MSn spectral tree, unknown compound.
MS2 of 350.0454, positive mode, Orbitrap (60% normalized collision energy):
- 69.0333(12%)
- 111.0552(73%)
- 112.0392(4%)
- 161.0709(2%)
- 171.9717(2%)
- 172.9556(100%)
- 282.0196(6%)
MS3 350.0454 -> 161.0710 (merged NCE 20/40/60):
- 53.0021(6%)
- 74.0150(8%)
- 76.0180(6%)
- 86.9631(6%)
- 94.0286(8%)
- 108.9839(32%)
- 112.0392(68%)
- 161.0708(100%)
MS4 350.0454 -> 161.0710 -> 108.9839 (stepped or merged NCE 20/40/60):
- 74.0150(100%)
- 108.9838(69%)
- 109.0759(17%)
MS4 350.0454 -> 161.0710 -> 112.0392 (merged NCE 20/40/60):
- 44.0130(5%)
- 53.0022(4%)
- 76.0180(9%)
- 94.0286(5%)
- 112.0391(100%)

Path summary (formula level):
C16H14Cl2N3O2+ -(C7H5Cl2NO)-> C9H9N2O+
Q: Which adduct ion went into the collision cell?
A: [M+H]+
Q: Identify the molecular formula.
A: C16H13Cl2N3O2
Q: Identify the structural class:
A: Benzene and substituted derivatives / Benzoic acids and derivatives
Q: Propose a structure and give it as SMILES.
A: O=C(Nc1ccnc(NC(=O)C2CC2)c1)c1c(Cl)cccc1Cl
